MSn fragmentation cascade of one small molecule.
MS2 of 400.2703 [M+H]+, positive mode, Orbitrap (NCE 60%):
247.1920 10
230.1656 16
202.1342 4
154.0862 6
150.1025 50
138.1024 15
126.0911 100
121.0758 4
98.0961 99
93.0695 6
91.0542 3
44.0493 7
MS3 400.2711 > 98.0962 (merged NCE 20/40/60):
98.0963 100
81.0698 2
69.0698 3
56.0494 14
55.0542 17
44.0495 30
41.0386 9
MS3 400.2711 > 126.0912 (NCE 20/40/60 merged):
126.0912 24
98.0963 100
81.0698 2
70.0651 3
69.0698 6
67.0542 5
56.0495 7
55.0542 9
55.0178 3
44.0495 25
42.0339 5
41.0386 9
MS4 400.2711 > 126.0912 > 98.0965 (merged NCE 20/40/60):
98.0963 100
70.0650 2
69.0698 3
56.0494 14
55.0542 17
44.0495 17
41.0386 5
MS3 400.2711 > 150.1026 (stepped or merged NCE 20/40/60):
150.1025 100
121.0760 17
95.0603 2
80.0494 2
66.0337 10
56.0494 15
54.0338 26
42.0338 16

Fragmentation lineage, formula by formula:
C22H34N5O2+ -(C16H22N4O2)-> C6H12N+
C22H34N5O2+ -(C15H22N4O)-> C7H12NO+ -(CO)-> C6H12N+
C22H34N5O2+ -(C14H22N2O2)-> C8H12N3+
Formula	C22H33N5O2
Name	N-[1-(2-ethyl-6-methylpyrimidin-4-yl)-octahydrocyclopenta[b]pyrrol-3a-yl]-2-(2-oxoazepan-1-yl)acetamide
Smiles	CCc1nc(C)cc(N2CCC3(NC(=O)CN4CCCCCC4=O)CCCC23)n1
